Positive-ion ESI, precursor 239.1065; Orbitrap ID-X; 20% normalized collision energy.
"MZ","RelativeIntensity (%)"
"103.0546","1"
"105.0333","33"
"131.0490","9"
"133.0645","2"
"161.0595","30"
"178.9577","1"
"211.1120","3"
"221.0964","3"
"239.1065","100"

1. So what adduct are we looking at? [M+H]+
2. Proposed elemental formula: C16H14O2
3. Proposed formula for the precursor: C16H15O2+
4. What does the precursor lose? CO (carbon monoxide) to 211.1120; C6H6 (benzene) to 161.0595
5. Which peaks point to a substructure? 105.0333 = benzoyl
6. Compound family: Phenylpropanoids and polyketides > Linear 1,3-diarylpropanoids
7. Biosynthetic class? Shikimates and Phenylpropanoids / Flavonoids / Chalcones
8. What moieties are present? ketone, methoxy, benzene ring
9. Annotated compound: 4-Methoxychalcone
10. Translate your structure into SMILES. COc1ccc(C=CC(=O)c2ccccc2)cc1
